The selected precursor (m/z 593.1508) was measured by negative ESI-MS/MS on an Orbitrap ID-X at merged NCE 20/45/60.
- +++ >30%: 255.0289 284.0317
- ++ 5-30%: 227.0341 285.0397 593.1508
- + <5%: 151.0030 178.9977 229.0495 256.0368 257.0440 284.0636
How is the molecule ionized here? [M-H]-. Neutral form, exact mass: 594.1585. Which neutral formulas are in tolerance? C27H30O15 (-0.7 ppm), C14H35Cl2F2N10O5PS (-2.5 ppm), C21H35ClO17 (+3.0 ppm), C33H27FN4O2S2 (+3.6 ppm), C15H31ClF4N8O8S (-5.0 ppm); 455 CHNOPSFCl formulas within 5 ppm. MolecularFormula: C27H30O15. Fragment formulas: 285.0397 C15H9O6-; 284.0317 C15H8O6-; 255.0289 C14H7O5-. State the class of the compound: Phenylpropanoids and polyketides > Flavonoids > Flavonoid glycosides. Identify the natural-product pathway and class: Shikimates and Phenylpropanoids; Flavonoids; Flavonols. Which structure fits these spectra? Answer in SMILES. CC1OC(OC2C(Oc3c(-c4ccc(O)cc4)oc4cc(O)cc(O)c4c3=O)OC(CO)C(O)C2O)C(O)C(O)C1O. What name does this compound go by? Kaempferol-3-glucorhamnoside. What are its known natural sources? Ginkgo biloba, Clitoria ternatea, among others.
